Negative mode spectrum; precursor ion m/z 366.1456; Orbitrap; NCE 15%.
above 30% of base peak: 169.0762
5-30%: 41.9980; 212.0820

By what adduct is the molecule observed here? [M+HCOO]-. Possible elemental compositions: C9H17F2N9O2 (+0.2 ppm), C11H20F5N3O2 (-0.5 ppm), C19H19N3O2 (-1.0 ppm), C11H21ClFN7O (-1.9 ppm), C12H24F4NO2P (-2.1 ppm); 17 CHNOPSFCl formulas within 5 ppm. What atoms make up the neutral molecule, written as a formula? C19H19N3O2. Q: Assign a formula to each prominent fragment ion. 212.0820 C12H10N3O-, 41.9980 CNO-. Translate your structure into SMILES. CC(NC(=O)OCc1ccccc1)c1ncc(-c2ccccc2)[nH]1.
